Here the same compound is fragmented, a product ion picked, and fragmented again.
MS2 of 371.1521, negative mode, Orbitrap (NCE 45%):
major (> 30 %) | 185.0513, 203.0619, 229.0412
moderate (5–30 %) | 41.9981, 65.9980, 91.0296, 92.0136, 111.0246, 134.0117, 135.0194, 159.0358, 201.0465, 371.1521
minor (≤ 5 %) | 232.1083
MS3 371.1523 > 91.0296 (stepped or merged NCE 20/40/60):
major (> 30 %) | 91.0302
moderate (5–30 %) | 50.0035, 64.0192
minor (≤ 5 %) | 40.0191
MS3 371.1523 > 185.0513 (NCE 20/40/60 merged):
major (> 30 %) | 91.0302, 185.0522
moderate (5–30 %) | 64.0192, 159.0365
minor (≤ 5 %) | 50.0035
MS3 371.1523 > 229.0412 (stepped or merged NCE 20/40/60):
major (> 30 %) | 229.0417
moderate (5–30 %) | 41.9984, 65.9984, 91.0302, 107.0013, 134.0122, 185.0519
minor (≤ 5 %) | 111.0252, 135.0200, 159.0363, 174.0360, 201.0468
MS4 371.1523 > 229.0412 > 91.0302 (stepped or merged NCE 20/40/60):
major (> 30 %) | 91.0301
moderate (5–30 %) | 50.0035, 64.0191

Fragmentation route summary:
C19H20FN4O3- -(C14H17FN2O3)-> C5H3N2-
C19H20FN4O3- -(C8H14N2O3)-> C11H6FN2-
Question: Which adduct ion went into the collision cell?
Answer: [M-H]-
Question: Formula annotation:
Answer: C19H21FN4O3
Question: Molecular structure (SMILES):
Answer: O=C(Nc1ccc(Oc2ccc(F)cc2)nc1)N1CCN2CCOCC2C1
Question: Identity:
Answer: N-[6-(4-fluorophenoxy)pyridin-3-yl]-octahydropyrazino[2,1-c][1,4]oxazine-8-carboxamide
